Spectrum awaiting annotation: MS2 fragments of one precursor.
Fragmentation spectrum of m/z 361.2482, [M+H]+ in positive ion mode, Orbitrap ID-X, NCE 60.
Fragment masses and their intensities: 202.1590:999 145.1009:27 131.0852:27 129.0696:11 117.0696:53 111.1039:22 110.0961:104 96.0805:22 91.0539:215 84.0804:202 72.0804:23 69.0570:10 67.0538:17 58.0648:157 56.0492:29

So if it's [M+H]+, the molecule itself is 361.2482 - 1.0073 = 360.2409 Da.
Filtering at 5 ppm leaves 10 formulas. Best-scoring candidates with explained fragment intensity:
C19H34F2N2S -0.4 ppm, 42%
C21H32N2O3 -1.0 ppm, 100%
C15H33N6O2P +1.8 ppm, 42%
C14H32N8OS -2.9 ppm, 42%
The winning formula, C21H32N2O3, shows a -1.0 ppm deviation and RDBE 7.
Consistent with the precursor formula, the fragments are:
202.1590 C14H20N+, loss of C7H13NO3
117.0696 C9H9+, loss of C12H24N2O3
110.0961 C7H12N+, loss of C14H21NO3
91.0539 C7H7+, loss of C14H26N2O3; benzyl/tropylium
84.0804 C5H10N+, loss of C16H23NO3; tetrahydropyridinium (piperidine type)
58.0648 C3H8N+, loss of C18H25NO3
Possible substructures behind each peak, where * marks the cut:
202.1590 *C(C)N1CCC(Cc2ccccc2)CC1
110.0961 *C1CCN(C(*)C)CC1
91.0539 *Cc1ccccc1
What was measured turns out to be C(C)(CC)C(NC(=O)C(C)N1CCC(Cc2ccccc2)CC1)C(=O)O, i.e. C21H32N2O3.
Stereochemistry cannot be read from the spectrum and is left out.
